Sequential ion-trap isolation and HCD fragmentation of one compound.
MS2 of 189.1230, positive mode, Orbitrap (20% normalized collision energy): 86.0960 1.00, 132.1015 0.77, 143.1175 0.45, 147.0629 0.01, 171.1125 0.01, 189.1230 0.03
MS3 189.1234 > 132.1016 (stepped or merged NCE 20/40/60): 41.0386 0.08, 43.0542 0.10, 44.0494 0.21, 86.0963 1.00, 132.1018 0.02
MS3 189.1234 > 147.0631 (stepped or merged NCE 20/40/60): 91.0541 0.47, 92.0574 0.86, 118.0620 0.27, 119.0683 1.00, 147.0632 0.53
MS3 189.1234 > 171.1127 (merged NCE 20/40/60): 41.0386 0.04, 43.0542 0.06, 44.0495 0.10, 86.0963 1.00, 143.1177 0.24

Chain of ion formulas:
C8H17N2O3+ -(C2H3NO)-> C6H14NO2+
C8H17N2O3+ -(H2O)-> C8H15N2O2+
Ion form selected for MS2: [M+H]+. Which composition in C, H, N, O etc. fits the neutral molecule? C8H16N2O3. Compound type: Organic acids and derivatives / Carboxylic acids and derivatives. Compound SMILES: CC(C)CC(NC(=O)CN)C(=O)O. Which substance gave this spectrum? Glycyl-L-leucine.
